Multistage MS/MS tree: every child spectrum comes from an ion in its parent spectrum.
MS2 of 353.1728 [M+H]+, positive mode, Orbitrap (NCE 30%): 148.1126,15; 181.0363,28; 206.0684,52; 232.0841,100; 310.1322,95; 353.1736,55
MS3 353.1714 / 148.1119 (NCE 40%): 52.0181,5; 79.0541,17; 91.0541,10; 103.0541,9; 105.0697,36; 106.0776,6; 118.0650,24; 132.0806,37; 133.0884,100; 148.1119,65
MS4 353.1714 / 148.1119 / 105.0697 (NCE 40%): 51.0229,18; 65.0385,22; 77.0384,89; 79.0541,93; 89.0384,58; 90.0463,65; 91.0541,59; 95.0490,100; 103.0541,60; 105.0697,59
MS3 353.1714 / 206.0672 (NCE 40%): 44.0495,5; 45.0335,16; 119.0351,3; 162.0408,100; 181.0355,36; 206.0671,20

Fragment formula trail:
C18H21N6O2+, minus C8H7N5O2 gives C10H14N+, minus C2H5N gives C8H9+
C18H21N6O2+, minus C10H13N gives C8H8N5O2+
- What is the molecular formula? C18H20N6O2
- Annotated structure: Cc1cccc(N2CCN(C(=O)c3[nH]nc4c(=O)[nH]cnc34)CC2)c1C
